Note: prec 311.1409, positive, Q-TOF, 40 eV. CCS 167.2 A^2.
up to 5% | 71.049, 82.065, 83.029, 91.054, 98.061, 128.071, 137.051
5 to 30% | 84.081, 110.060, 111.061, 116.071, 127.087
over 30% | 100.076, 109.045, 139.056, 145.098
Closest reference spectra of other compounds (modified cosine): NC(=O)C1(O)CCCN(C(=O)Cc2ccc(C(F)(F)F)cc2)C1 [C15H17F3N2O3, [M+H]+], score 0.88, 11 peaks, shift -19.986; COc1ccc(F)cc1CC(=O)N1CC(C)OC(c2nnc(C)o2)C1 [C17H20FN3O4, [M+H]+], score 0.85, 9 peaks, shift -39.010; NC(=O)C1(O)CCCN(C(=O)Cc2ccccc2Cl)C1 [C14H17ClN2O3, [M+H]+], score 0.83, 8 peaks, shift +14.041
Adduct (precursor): [M+H]+
From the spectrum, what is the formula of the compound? C15H19FN2O4
Can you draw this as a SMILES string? COc1ccc(F)cc1CC(=O)N1CCCC(O)(C(N)=O)C1
Which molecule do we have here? 1-[2-(5-fluoro-2-methoxyphenyl)acetyl]-3-hydroxypiperidine-3-carboxamide
